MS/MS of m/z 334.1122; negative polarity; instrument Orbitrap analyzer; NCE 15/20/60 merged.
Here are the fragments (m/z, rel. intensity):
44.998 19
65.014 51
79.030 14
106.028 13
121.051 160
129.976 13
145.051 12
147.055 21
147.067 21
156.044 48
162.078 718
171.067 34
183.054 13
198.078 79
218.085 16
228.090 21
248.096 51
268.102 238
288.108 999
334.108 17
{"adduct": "[M+HCOO]-", "formula": "C11H14F3N5O", "smiles": "Cc1nc(NC(CO)CC(F)(F)F)c2cnn(C)c2n1"}
